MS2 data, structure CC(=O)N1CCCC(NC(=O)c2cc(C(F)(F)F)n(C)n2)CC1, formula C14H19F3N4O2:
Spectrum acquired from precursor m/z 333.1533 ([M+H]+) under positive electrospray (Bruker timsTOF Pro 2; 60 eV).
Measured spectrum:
70.0668 = 10 C4H8N+; 79.0552 = 7; 81.0679 = 4 C6H9+; 90.0353 = 3; 98.0972 = 77 C6H12N+; 111.0812 = 4 C7H11O+; 177.0282 = 100 C6H4F3N2O+
Collision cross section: 171.0
